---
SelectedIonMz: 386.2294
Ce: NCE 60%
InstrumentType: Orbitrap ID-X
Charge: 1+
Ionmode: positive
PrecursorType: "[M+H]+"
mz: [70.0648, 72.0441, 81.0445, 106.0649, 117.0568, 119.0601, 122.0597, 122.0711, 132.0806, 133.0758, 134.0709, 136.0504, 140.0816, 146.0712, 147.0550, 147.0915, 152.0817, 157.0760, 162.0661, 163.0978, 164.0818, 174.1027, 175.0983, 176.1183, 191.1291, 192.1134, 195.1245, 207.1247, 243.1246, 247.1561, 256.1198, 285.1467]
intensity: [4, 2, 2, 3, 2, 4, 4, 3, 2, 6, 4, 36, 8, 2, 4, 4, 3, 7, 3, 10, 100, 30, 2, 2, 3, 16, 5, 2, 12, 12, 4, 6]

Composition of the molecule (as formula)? C19H27N7O2. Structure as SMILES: CCOc1ccnc(NC2CCN(c3nc(C(=O)N(C)C)nc(C)c3C)C2)n1.
